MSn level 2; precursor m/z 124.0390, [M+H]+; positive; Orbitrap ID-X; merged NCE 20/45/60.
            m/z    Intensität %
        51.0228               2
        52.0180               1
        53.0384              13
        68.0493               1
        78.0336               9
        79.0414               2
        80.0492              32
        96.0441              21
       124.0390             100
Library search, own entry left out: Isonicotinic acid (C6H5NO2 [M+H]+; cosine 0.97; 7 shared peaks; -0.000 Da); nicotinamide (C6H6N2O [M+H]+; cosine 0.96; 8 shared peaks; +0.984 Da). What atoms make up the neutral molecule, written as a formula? C6H5NO2. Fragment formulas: 96.0441 C5H6NO+, 80.0492 C5H6N+, 78.0336 C5H4N+. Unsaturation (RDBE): 5. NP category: Alkaloids / Nicotinic acid alkaloids. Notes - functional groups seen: carboxylic acid, pyridine. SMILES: C(=O)(O)c1cccnc1. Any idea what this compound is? nicotinic acid.
